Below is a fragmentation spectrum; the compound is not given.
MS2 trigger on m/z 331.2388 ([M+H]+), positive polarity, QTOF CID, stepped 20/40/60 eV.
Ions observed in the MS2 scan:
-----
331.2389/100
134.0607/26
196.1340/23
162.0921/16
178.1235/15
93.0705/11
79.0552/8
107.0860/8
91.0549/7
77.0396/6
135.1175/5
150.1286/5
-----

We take [M+H]+, so the intact neutral weighs 331.2388 - 1.0073 = 330.2315 Da.
Neutral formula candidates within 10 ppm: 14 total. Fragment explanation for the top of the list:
C17H31FN2O3 -1.1 ppm, 51%
C20H30N2O2 +2.4 ppm, 100%
C15H31ClN6 +5.0 ppm, 90%
C13H27FN8O +7.1 ppm, 50%
C20H30N2O2 is favoured by the fragmentation data (+2.4 ppm; RDBE 7).
Working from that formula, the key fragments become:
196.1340 C11H18NO2+, loss of C9H13N
178.1235 C11H16NO+, loss of C9H15NO
162.0921 C10H12NO+, loss of C10H19NO
134.0607 C8H8NO+, loss of C12H23NO
107.0860 C8H11+, loss of C12H20N2O2
93.0705 C7H9+, loss of C13H22N2O2
79.0552 C6H7+, loss of C14H24N2O2
Parts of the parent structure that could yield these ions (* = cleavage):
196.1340 *C(=O)N1CCC2(CCC(O)CC2)CC1
178.1235 *C(=O)N1CCC2(CCC(*)CC2)CC1
162.0921 *C(=O)c1ccn(C)c1C1CCC1
The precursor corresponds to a C20H30N2O2 species with structure c1cc(C(=O)N2CCC3(CCC(O)CC3)CC2)c(C2CCC2)n1C.
Exact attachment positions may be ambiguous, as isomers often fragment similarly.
